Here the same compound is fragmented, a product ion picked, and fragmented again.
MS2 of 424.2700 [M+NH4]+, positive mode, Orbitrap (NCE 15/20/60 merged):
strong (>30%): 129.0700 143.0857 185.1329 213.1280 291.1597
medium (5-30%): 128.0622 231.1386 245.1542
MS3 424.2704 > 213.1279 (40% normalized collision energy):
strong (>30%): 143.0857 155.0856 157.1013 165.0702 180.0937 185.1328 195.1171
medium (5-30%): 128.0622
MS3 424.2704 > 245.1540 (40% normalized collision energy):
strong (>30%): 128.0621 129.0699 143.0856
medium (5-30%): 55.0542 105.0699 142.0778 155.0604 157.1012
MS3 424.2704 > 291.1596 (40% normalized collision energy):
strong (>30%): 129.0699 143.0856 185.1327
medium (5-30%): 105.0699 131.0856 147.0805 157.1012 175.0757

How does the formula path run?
C23H38NO6+ -(C8H21NO5)-> C15H17O+
C23H38NO6+ -(C7H17NO4)-> C16H21O2+
C23H38NO6+ -(C6H15NO2)-> C17H23O4+
1. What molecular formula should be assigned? C23H34O6
2. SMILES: C(C)(=O)OCCCC(C)C1=C(C)CC2OC(=O)C(=C)C2C1OC(=O)CC(C)CC
